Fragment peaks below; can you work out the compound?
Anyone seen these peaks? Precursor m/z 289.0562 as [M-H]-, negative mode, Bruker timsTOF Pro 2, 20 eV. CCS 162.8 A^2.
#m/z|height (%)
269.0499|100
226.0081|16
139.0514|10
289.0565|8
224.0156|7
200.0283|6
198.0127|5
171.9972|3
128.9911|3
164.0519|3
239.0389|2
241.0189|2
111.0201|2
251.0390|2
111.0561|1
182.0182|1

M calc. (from [M-H]-): 289.0562 + 1.0073 = 290.0635 Da
Formula: C12H13ClF2N2O2, +0.4 ppm, RDBE 6 (one of 49 candidates at 10 ppm).
Fragment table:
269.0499 C12H11ClFN2O2-, loss of hydrogen fluoride (FH)
226.0081 C10H6ClFNO2-, loss of C2H6FN
224.0156 C10H6ClFN2O-, loss of C2H6FO
200.0283 C9H8ClFNO-, loss of C3H4FNO
198.0127 C9H6ClFNO-, loss of C3H6FNO
171.9972 C7H4ClFNO-, loss of C5H8FNO
139.0514 C6H7N2O2-, loss of C6H5ClF2
Substructure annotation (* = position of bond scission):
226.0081 *C(=O)C(C)NC(=O)c1ccc(F)c(Cl)c1
200.0283 *C(C)NC(=O)c1ccc(F)c(Cl)c1
198.0127 *C(C)NC(=O)c1ccc(F)c(Cl)c1
171.9972 *NC(=O)c1ccc(F)c(Cl)c1
Everything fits CC(NC(=O)c1ccc(F)c(Cl)c1)C(=O)NCCF, a C12H13ClF2N2O2 molecule.
